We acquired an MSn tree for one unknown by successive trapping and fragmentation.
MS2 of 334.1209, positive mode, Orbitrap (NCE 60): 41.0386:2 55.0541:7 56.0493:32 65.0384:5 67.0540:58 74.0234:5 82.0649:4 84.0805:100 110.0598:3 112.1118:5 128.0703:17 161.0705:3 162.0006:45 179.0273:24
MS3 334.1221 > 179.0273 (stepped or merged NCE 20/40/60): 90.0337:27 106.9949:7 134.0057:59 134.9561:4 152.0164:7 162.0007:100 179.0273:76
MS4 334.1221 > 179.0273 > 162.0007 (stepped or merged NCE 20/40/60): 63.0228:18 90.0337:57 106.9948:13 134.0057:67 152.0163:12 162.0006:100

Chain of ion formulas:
C16H20N3O3S+ -(C8H13NO2)-> C8H7N2OS+ -(H3N)-> C8H4NOS+
Q: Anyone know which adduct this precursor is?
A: [M+H]+
Q: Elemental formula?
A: C16H19N3O3S
Q: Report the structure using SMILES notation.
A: CCOC(=O)N1CCC(n2c(=S)[nH]c3ccccc3c2=O)CC1
